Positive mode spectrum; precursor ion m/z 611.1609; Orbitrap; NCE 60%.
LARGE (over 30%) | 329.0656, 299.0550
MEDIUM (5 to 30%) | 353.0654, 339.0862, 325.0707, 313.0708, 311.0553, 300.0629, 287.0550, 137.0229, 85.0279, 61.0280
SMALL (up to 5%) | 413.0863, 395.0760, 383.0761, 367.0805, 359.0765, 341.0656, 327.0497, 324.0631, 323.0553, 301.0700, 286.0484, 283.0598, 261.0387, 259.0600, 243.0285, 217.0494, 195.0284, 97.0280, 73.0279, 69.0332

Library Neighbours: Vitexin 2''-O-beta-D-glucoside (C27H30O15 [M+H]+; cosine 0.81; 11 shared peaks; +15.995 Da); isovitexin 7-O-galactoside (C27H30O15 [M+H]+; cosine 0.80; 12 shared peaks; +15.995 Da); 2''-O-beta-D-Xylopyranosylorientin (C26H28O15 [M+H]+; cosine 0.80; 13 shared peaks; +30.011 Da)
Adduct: [M+H]+
Formula: C27H30O16
Smiles: O=c1cc(-c2ccc(O)c(O)c2)oc2c(C3OC(CO)C(O)C(O)C3OC3OC(CO)C(O)C(O)C3O)c(O)cc(O)c12
Name: 2''-O-beta-L-galactopyranosylorientin
Main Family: Ranunculaceae
